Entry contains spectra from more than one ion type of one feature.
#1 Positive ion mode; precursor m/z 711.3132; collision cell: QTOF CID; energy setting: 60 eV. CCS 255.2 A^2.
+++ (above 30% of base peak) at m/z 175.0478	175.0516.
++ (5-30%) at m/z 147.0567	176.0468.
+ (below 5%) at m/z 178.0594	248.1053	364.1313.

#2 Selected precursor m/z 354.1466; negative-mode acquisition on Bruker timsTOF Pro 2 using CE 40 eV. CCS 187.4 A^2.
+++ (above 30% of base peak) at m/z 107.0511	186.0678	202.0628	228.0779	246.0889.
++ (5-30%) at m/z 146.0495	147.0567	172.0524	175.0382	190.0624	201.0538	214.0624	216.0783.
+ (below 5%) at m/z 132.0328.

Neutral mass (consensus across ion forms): 355.1530 from 711.3132 as [2M+H]+, 355.1539 from 354.1466 as [M-H]-
{"formula": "C19H21N3O4", "fragments": "from the [M-H]- precursor, 246.0889 C12H12N3O3-; 228.0779 C12H10N3O2-; 202.0628 C10H8N3O2-; 186.0678 C10H8N3O-; 107.0511 C7H7O-", "smiles": "c12cc(C(=O)NCC(O)COc3cccc(C)c3)ccc1n(C)c(=O)[nH]2"}
